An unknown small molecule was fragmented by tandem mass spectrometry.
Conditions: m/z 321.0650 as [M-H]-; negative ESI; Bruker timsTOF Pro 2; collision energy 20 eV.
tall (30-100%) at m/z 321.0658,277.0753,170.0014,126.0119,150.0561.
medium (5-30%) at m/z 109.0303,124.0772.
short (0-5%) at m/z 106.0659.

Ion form [M-H]-; neutral M computed as 321.0650 + 1.0073 = 322.0723.
87 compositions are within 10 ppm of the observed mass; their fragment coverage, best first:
C10H12F2N4O6 -0.7 ppm, 100%
C15H15ClN2O4 +0.8 ppm, 100%
C14H15N2O5P +1.3 ppm, 100%
C13H11FN4O5 +2.9 ppm, 100%
C10H16Cl2N6O2 +3.4 ppm, 100%
Spectrum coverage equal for C15H15ClN2O4 and C10H12F2N4O6. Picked C15H15ClN2O4, +0.8 ppm, RDBE 9.
Product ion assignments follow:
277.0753 C14H14ClN2O2-, loss of carbon dioxide (CO2)
170.0014 C7H5ClNO2-, loss of C8H9NO2
150.0561 C8H8NO2-, loss of C7H6ClNO2
126.0119 C6H5ClN-, loss of C9H9NO4
124.0772 C7H10NO-, loss of C8H4ClNO3
Fragment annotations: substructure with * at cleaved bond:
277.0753 *c1ccc(Cl)cc1NC(=O)CCc1c(C)noc1C
170.0014 *Nc1cc(Cl)ccc1C(=O)O
150.0561 *C(=O)CCc1c(C)noc1C
126.0119 *Nc1cc(Cl)ccc1*
Annotation: Cc1noc(C)c1CCC(=O)Nc1cc(Cl)ccc1C(=O)O, C15H15ClN2O4
